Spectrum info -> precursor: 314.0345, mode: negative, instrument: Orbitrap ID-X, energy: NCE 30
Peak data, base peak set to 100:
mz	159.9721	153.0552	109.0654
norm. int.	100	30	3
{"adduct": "[M-H]-", "neutral_mass": "315.0429", "precursor_ion": "C14H14Cl2NO3-", "fragments": "159.9721 C6H4Cl2N-, 153.0552 C8H9O3-", "formula": "C14H15Cl2NO3", "rdbe": "7", "groups": "carboxylic acid, amide, benzene ring, aryl chloride", "smiles": "OC(=O)C1CCCCC1C(=O)Nc1cc(Cl)cc(Cl)c1", "name": "(1R,2S)-VU0155041"}
